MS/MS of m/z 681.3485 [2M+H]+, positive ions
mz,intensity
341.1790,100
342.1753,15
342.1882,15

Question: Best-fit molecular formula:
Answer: C19H21FN4O
Question: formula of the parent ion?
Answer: C38H43F2N8O2+
Question: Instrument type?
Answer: Bruker timsTOF Pro 2
Question: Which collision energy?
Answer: 20 eV
Question: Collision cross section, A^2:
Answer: 238.7
